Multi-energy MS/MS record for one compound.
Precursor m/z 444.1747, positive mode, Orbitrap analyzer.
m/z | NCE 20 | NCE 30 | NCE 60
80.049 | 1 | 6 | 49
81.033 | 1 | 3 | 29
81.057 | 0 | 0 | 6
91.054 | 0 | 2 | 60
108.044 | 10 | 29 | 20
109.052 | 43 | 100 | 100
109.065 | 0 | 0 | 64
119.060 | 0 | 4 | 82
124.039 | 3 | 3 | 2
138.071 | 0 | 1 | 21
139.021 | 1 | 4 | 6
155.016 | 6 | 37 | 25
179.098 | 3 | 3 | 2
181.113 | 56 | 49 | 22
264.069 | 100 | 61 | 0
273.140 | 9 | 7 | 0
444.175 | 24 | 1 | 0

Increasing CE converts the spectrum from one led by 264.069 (C13H14NO3S+) to one led by 109.052 (C6H7NO+).
{"adduct": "[M+H]+", "formula": "C23H26FN3O3S", "smiles": "Cc1ccc(S(=O)(=O)NCC(c2ccco2)N2CCN(c3ccccc3F)CC2)cc1"}
